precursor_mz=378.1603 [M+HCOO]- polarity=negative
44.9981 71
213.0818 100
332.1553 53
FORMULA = C16H23N5OS
PRECURSOR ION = C17H24N5O3S-
SMILES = Cc1ccc(CNn2cnnc2SCC(=O)NC(C)(C)C)cc1
INSTRUMENT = Orbitrap ID-X
COLLISION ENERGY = NCE 15%
